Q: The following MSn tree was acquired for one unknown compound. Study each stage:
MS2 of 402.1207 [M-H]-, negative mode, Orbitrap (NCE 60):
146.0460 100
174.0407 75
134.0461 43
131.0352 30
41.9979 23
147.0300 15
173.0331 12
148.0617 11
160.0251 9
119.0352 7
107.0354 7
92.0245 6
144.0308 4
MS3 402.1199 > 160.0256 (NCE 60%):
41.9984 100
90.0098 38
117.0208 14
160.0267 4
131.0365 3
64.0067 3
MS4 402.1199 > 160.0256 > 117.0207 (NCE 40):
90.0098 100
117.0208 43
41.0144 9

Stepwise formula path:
C21H16N5O4- -(C15H14O3)-> C6H2N5O- -(CHNO)-> C5HN4-
- From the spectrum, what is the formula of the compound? C21H17N5O4
- Canonical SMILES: O=C(O)Cn1cnc2c(NC(=O)OC(c3ccccc3)c3ccccc3)ncnc21
